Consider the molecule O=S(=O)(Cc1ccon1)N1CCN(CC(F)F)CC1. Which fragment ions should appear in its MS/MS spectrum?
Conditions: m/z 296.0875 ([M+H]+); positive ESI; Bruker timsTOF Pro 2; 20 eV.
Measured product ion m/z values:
99.092 2
130.091 35
149.089 8
150.097 9
151.105 70
163.105 5
232.125 3
296.088 100
Collision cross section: 154.6
